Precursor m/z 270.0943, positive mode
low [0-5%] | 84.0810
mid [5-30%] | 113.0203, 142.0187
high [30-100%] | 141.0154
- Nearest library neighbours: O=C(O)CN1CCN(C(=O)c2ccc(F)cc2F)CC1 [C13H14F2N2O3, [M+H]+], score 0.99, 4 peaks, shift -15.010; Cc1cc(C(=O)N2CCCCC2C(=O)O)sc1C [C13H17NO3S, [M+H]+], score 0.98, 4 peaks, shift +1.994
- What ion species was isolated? [M+H]+
- Which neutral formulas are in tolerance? C10H14F3NO4 (-1.7 ppm), C13H13F2NO3 (+2.5 ppm), C8H14ClF2N5O (+5.7 ppm), C7H14F2N5O2P (+6.3 ppm), C7H16ClN5O4 (-7.6 ppm); 22 CHNOPSFCl formulas within 10 ppm
- Formula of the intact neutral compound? C13H13F2NO3
- Structure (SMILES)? O=C(O)C1(C)CCCN1C(=O)c1ccc(F)cc1F
- Instrument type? Bruker timsTOF Pro 2
- CE: 40 eV
- Collision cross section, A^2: 151.1
